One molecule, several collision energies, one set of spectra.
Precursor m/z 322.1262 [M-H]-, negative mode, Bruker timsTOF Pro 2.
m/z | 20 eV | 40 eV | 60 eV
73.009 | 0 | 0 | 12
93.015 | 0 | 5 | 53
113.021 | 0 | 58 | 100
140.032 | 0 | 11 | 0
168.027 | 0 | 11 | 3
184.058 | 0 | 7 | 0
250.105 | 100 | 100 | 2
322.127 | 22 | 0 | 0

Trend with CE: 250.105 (C14H14F2NO-) dominant early, 113.021 (C6H3F2-) dominant late.
- Annotate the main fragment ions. 250.105 C14H14F2NO-; 168.027 C8H4F2NO-; 140.032 C7H4F2N-; 113.021 C6H3F2-; 73.009 C6H-
- What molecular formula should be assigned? C17H19F2NO3
- Compound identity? 3-(1-{bicyclo[3.1.0]hexan-6-yl}-N-[(3,4-difluorophenyl)methyl]formamido)propanoic acid
- Best-matching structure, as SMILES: O=C(O)CCN(Cc1ccc(F)c(F)c1)C(=O)C1C2CCCC21
